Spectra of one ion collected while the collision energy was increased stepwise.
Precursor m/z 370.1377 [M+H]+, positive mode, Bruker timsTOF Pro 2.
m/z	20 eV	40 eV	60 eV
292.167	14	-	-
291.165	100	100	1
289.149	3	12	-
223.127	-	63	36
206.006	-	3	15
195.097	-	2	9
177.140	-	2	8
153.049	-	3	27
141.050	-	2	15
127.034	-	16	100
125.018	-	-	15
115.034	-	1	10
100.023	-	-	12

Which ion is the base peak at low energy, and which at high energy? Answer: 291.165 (C15H23N4S+) and 127.034 (C5H7N2S+), respectively.
FRAGMENTS: 291.165 C15H23N4S+; 289.149 C15H21N4S+; 223.127 C12H19N2S+; 153.049 C7H9N2S+; 141.050 C6H9N2S+; 127.034 C5H7N2S+; 125.018 C5H5N2S+; 100.023 C4H6NS+
FORMULA: C15H23N5O2S2
SMILES: Cc1nc(N2CCC(CCCn3ccnc3)CC2)sc1S(N)(=O)=O
